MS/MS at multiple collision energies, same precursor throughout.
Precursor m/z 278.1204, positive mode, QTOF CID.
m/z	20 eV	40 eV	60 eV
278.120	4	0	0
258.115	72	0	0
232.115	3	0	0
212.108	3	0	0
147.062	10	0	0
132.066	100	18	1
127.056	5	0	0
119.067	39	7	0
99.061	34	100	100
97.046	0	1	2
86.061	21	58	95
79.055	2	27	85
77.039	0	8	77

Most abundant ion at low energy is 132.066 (C5H10NO3+); at high energy it is 99.061 (C6H8F+).
Adduct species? [M+H]+
Q: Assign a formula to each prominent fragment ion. 258.115 C12H17FNO4+; 132.066 C5H10NO3+; 119.067 C6H9F2+; 99.061 C6H8F+; 86.061 C4H8NO+; 79.055 C6H7+; 77.039 C6H5+
Elemental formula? C12H17F2NO4
Tentative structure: O=C(O)C1COCCN1C(=O)C1CCC(F)(F)CC1
